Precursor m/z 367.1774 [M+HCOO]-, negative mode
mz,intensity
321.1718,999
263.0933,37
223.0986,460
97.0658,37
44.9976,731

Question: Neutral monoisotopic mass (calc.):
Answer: 322.1794
Question: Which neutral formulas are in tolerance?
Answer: C19H22N4O (-0.5 ppm), C19H30S2 (+0.9 ppm), C11H24ClFN8 (-1.4 ppm), C14H22F4N4 (+3.5 ppm); 13 CHNOPSFCl formulas within 5 ppm
Question: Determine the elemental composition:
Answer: C19H22N4O
Question: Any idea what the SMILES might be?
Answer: c1ccn2c(C)c(-c3cccc(NC(=O)CC(C)(C)C)c3)nc2n1
Question: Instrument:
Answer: Orbitrap ID-X, MSn scans merged into one pseudo-MS2
Question: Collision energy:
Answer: stepped or merged NCE 15/20/40/60
